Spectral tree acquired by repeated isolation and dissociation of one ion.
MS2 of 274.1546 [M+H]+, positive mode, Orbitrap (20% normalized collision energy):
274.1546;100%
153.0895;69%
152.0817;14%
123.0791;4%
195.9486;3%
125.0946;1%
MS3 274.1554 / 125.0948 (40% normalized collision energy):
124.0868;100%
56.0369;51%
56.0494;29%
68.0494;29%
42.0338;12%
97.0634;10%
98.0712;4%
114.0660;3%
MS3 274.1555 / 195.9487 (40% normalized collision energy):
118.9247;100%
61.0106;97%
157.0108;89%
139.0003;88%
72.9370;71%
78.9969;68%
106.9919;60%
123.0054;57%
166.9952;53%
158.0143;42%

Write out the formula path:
C15H20N3O2+, minus C9H9O2 gives C6H11N3+
Formula: C15H19N3O2
Smiles: CCc1ccccc1OCc1nnc2n1CCOCC2
